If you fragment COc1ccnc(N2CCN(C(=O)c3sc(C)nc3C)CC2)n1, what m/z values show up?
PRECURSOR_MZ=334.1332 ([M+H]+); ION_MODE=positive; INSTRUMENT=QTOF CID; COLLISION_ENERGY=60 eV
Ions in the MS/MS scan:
+++, above 30% of base peak:
70.9954,112.0224 [C5H6NS+],140.0173 [C6H6NOS+]
++, 5-30%:
114.0178
Ion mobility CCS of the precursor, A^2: 173.9
